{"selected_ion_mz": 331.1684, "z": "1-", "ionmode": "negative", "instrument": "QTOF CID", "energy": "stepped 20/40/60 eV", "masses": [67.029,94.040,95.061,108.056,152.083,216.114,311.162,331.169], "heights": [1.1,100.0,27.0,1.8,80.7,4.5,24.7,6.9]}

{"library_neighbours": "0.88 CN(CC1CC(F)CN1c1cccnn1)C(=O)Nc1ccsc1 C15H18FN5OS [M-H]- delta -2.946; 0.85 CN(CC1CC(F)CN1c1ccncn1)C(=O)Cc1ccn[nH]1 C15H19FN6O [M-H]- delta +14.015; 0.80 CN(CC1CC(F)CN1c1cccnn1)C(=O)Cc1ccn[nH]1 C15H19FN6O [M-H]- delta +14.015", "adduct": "[M-H]-", "neutral_mass": "332.1761", "candidate_formulas": "C16H21FN6O (-1.2 ppm), C21H23F3 (+1.5 ppm), C16H26F2N2OS (+6.9 ppm), C15H28ClF3O2 (+8.1 ppm), C17H30Cl2N2 (-8.8 ppm); 35 CHNOPSFCl formulas within 10 ppm", "formula": "C16H21FN6O", "precursor_ion": "C16H20FN6O-", "fragments": "311.162 C16H19N6O-; 216.114 C12H14N3O-; 152.083 C7H10N3O-; 95.061 C5H7N2-; 94.040 C4H4N3-", "groups": "amide; pyrrolidine; pyrazole; pyrimidine", "smiles": "CCc1cc(C(=O)N(C)CC2CC(F)CN2c2ccncn2)[nH]n1"}
